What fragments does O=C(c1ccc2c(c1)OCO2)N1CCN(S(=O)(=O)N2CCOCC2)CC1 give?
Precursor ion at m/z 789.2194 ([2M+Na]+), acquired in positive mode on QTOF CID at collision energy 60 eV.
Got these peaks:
<mz_array>114.1274 132.0572 162.0561 244.1335 406.1046</mz_array>
<intensity_array>0.03 0.13 0.12 0.10 1.00</intensity_array>
